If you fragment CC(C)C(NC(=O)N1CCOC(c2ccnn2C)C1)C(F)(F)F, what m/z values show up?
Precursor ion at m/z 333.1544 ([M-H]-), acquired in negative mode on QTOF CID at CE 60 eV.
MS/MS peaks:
66.0347 ... 5 (C4H4N-)
66.0370 ... 10
68.9967 ... 29 (CF3-)
81.0463 ... 100 (C4H5N2-)
84.0464 ... 36 (C4H6NO-)
95.0605 ... 2 (C5H7N2-)
105.0336 ... 6
107.0627 ... 3
121.0644 ... 18
123.0585 ... 8
134.0716 ... 2 (C7H8N3-)
136.0889 ... 21
